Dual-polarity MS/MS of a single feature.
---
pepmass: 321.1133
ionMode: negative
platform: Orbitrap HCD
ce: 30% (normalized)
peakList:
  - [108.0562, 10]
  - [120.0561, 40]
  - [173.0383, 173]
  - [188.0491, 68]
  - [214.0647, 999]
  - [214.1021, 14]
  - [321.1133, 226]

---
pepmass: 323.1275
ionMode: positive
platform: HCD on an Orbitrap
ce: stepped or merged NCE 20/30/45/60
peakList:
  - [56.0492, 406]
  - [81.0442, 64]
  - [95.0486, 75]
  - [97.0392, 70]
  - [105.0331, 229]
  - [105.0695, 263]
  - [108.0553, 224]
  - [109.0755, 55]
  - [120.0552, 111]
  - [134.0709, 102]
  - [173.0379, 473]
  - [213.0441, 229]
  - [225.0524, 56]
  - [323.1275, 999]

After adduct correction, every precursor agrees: 322.1206 from 321.1133 as [M-H]-; 322.1202 from 323.1275 as [M+H]+.
1. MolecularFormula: C13H18N6O2S
2. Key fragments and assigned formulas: from the [M-H]- precursor, 214.0647 C8H12N3O2S-, 188.0491 C6H10N3O2S-, 173.0383 C6H9N2O2S-, 120.0561 C6H6N3-
3. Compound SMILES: Cc1nn(C)c(C)c1S(=O)(=O)NC1CN(c2cnccn2)C1
4. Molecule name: 1,3,5-trimethyl-N-[1-(pyrazin-2-yl)azetidin-3-yl]-1H-pyrazole-4-sulfonamide
